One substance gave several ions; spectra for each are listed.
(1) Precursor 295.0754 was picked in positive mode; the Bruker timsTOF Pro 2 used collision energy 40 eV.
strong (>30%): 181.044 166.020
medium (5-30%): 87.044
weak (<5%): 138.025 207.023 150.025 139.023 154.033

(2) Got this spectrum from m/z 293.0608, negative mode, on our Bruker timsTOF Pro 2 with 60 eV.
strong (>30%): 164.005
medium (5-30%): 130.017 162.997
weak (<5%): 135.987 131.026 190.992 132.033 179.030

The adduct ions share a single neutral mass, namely 294.0681 from 295.0754 as [M+H]+; 294.0681 from 293.0608 as [M-H]-.
Formula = C13H14N2O4S
Fragments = from the [M-H]- precursor, 164.005 C7H4N2OS-; 162.997 C7H3N2OS-
Smiles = COc1ccc2nc(NC(=O)CCCC(=O)O)sc2c1
